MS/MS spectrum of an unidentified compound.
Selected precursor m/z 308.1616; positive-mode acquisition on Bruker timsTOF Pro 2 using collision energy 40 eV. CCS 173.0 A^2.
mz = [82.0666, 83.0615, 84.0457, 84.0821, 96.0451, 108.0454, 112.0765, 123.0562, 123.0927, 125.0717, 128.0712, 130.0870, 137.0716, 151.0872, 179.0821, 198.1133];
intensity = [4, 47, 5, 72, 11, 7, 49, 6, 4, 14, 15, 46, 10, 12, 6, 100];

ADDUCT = [M+H]+
FORMULA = C15H21N3O4
SMILES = C(CCC(=O)N1CCC(C)(C(=O)O)C1)c1nc(C2CC2)no1
NAME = 1-[4-(3-cyclopropyl-1,2,4-oxadiazol-5-yl)butanoyl]-3-methylpyrrolidine-3-carboxylic acid
